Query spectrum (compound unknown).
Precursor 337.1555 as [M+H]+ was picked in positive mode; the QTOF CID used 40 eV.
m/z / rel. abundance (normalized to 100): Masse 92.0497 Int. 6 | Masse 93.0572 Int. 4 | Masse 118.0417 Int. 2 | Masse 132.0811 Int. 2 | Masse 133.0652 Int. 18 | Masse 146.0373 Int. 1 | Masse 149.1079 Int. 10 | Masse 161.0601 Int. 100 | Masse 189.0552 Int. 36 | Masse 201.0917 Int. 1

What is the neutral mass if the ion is [M+H]+? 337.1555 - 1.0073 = 336.1482 Da.
Within 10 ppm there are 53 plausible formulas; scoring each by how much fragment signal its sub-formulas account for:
C17H21FN2O4 -0.9 ppm, 99%
C8H23F2N6O4P -1.3 ppm, 96%
C20H20N2O3 +2.5 ppm, 99%
C17H24N2O3S -7.6 ppm, 99%
Coverage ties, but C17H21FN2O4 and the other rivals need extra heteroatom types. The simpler C20H20N2O3 is right (+2.5 ppm; RDBE 12).
How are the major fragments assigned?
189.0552 C11H9O3+, loss of C9H12N2
161.0601 C10H9O2+, loss of C10H12N2O
149.1079 C9H13N2+, loss of C11H8O3
133.0652 C9H9O+, loss of C11H12N2O2
93.0572 C6H7N+, loss of C14H14NO3
92.0497 C6H6N+, loss of C14H15NO3
Confirmed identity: N-cyclopropyl-2-(6-methoxy-1-benzofuran-3-yl)-N-[(pyridin-3-yl)methyl]acetamide, C20H20N2O3, COc1ccc2c(CC(=O)N(Cc3cccnc3)C3CC3)coc2c1
